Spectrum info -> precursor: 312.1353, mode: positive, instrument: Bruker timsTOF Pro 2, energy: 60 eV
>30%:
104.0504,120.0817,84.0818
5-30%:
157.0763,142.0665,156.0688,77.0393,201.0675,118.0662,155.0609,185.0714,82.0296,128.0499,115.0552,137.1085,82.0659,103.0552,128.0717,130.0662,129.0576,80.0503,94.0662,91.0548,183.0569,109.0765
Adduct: [M+H]+
Formula: C17H17N3O3
Diagnostic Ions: 84.0818 = tetrahydropyridinium (piperidine type), 77.0393 = phenyl
Smiles: O=C(O)C1CCCCN1C(=O)c1cnc(-c2ccccc2)nc1
